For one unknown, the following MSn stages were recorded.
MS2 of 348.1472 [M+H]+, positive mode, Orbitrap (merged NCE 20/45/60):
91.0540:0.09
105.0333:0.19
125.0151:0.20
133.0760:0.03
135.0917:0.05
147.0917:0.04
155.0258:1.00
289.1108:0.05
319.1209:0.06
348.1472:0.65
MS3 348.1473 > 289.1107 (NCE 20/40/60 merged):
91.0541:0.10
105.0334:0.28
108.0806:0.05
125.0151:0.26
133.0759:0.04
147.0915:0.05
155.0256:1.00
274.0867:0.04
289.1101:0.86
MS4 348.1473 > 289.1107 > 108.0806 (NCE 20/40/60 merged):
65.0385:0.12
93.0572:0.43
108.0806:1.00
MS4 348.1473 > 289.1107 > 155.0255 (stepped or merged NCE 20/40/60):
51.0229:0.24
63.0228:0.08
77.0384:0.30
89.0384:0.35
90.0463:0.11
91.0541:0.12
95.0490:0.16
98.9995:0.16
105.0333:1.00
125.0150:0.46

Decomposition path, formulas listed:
C18H23ClN3O2+ -(C2H5NO)-> C16H18ClN2O+ -(C9H8ClNO)-> C7H10N+
C18H23ClN3O2+ -(C2H5NO)-> C16H18ClN2O+ -(C8H10N2)-> C8H8ClO+
FORMULA: C18H22ClN3O2
SMILES: COc1cccc(Cn2cnc3c2CCNC32CCOCC2)c1Cl
